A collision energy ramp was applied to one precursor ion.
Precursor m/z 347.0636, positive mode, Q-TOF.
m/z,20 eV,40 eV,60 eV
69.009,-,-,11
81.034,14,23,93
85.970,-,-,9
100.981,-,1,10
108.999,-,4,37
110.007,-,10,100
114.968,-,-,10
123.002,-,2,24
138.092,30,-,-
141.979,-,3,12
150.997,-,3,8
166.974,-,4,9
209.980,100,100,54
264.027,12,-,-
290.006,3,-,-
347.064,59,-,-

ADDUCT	[M+H]+
FRAGMENTS	264.027 C11H10N3OS2+; 209.980 C7H4N3OS2+; 138.092 C8H12NO+; 81.034 C5H5O+
FORMULA	C15H14N4O2S2
SMILES	O=C(Nc1nnc(-c2ccsc2)s1)N(Cc1ccoc1)C1CC1
NAME	1-cyclopropyl-1-[(furan-3-yl)methyl]-3-[5-(thiophen-3-yl)-1,3,4-thiadiazol-2-yl]urea
